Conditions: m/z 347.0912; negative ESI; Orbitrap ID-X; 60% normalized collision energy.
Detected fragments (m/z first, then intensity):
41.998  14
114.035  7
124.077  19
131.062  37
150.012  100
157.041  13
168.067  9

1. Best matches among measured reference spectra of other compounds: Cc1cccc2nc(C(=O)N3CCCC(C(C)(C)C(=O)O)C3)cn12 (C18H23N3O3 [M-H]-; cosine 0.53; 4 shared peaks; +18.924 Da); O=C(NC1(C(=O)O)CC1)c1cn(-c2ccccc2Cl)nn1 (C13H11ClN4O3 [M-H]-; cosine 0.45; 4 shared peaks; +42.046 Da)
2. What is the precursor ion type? [M-H]-
3. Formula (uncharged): C16H17ClN4O3
4. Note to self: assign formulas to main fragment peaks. 157.041 C9H5N2O-, 124.077 C7H10NO-, 41.998 CNO-
5. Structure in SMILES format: O=C(NC1CCC(C(=O)O)CC1)c1cnnn1-c1ccccc1Cl
